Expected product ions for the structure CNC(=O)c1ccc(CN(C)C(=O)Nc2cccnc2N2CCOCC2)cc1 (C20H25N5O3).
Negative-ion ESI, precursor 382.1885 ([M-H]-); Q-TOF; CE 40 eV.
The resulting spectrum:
dominant, above 30% of base peak: [134.062 [C8H8NO-]]
intermediate, 5-30%: [118.065 [C8H8N-], 135.020, 175.087 [C10H11N2O-], 177.104 [C10H13N2O-]]
minor, below 5%: [94.029, 120.081 [C8H10N-], 132.057 [C7H6N3-], 160.052 [C8H6N3O-], 175.049 [C9H7N2O2-], 204.078 [C10H10N3O2-]]
Ion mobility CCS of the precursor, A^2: 199.5
